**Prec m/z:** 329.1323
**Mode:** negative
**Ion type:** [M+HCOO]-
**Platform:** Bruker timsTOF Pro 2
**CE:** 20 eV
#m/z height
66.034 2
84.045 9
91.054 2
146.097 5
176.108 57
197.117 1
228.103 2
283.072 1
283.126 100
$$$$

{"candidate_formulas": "C14H18F2N2O2 (+1.6 ppm), C17H20N2S (-2.2 ppm), C9H19ClF2N6 (+4.6 ppm), C13H23ClF2O2 (-4.8 ppm), C7H15F3N8O (+7.1 ppm); 22 CHNOPSFCl formulas within 10 ppm", "formula": "C14H18F2N2O2", "fragments": "283.126 C14H17F2N2O2-, 176.108 C11H14NO-, 146.097 C10H12N-, 84.045 C4H6NO-", "neutral_losses": "CH2O2 (formic acid from the adduct) to 283.126", "smiles": "O=C(NCC(F)F)N1CCOC(Cc2ccccc2)C1"}
